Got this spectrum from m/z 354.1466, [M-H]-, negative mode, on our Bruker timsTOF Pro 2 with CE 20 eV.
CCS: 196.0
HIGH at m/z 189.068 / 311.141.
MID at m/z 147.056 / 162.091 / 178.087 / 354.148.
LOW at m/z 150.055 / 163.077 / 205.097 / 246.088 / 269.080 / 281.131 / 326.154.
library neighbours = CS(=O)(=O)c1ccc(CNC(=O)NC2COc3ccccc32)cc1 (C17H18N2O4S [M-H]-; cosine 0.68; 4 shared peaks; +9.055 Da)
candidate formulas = C19H21N3O4 (+1.9 ppm), C13H26ClN3O6 (+8.1 ppm), C24H21NO2 (-9.4 ppm); 59 CHNOPSFCl formulas within 10 ppm
formula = C19H21N3O4
neutral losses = CHNO (isocyanic acid) to 311.141
smiles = C#CC(NC(=O)Cc1nnc(-c2ccccc2OC)o1)C1CCOCC1
